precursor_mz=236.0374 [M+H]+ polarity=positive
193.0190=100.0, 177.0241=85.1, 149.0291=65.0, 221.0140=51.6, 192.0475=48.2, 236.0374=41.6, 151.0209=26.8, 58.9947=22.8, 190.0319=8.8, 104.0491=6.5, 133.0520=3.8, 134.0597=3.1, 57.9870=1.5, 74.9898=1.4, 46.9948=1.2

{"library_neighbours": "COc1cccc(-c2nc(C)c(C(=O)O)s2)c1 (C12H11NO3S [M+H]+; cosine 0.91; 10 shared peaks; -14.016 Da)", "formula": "C11H9NO3S", "rdbe": "8", "groups": "carboxylic acid; methoxy; benzene ring; thiazole", "smiles": "COc1ccc(-c2ncc(C(=O)O)s2)cc1", "instrument": "Orbitrap ID-X", "collision_energy": "NCE 45%"}
